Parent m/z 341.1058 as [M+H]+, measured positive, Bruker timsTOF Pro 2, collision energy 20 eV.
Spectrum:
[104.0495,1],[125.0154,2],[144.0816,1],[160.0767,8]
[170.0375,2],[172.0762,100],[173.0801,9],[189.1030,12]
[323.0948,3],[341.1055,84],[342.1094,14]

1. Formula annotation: C19H17ClN2O2
2. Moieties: amide; benzene ring; aryl chloride
3. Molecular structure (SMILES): O=C(Cc1ccccc1Cl)NCCc1coc(-c2ccccc2)n1
4. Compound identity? 2-(2-chlorophenyl)-N-[2-(2-phenyl-1,3-oxazol-4-yl)ethyl]acetamide
